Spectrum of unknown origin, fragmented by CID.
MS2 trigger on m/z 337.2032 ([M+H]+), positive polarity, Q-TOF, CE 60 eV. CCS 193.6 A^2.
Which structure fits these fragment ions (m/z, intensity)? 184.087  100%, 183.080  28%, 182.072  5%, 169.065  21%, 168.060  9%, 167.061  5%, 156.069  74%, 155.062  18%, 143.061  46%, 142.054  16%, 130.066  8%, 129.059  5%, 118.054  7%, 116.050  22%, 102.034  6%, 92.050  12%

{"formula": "C20H24N4O", "groups": "amide; aniline nitrogen; benzene ring", "smiles": "Cc1ccc(Nc2cccc(C(=O)N3CCC3C3CCCC3)c2)nn1"}
